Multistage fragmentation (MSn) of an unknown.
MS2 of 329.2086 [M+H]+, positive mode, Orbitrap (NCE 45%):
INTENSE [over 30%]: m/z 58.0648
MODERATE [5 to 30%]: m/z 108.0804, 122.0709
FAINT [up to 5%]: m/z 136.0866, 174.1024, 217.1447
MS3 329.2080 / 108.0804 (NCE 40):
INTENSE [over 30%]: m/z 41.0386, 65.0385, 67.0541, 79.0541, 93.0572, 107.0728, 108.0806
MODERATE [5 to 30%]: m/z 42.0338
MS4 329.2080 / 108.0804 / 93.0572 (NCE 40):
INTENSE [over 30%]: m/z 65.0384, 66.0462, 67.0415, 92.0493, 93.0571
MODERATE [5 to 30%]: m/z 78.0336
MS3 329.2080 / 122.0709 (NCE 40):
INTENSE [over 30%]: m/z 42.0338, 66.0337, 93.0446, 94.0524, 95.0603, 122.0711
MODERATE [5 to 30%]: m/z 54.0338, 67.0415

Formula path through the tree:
C17H25N6O+, minus C10H15N5O gives C7H10N+, minus CH3 gives C6H7N+
C17H25N6O+, minus C11H17N3O gives C6H8N3+
{"formula": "C17H24N6O", "smiles": "Cc1ccc(N2CC3CN(Cc4nc(C(C)C)no4)CC3C2)nn1"}
